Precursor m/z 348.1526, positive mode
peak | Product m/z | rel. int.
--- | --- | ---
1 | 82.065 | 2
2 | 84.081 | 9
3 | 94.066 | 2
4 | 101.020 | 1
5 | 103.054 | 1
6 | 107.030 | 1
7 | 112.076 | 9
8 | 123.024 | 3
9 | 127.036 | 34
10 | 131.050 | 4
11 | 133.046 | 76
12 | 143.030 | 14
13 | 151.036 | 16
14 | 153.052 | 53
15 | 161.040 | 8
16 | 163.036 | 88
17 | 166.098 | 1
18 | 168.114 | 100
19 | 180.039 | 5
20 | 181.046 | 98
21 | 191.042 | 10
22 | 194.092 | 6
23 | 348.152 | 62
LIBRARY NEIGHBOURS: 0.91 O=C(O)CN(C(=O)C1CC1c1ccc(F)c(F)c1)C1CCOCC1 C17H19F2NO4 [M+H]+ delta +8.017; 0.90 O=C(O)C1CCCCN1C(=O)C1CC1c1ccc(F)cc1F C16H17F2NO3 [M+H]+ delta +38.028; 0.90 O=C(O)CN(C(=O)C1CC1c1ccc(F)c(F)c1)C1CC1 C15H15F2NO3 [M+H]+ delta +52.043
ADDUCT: [M+H]+
FORMULA: C18H19F2N3O2
SMILES: Cc1noc(C2CCN(C(=O)C3CC3c3cccc(F)c3F)CC2)n1
NAME: 1-[2-(2,3-difluorophenyl)cyclopropanecarbonyl]-4-(3-methyl-1,2,4-oxadiazol-5-yl)piperidine
INSTRUMENT: Bruker timsTOF Pro 2
COLLISION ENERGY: 20/40/60 eV combined
CCS: 181.5
